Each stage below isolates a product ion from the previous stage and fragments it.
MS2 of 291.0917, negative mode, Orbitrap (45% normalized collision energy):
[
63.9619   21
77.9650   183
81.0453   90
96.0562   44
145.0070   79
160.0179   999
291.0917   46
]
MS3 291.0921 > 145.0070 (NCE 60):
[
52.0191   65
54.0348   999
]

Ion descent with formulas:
C13H15N4O2S- -(C9H10N2)-> C4H5N2O2S-
{"adduct": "[M-H]-", "formula": "C13H16N4O2S", "smiles": "c1ccc2c(c1)C(N)C(NS(=O)(=O)c1ccnn1C)C2"}
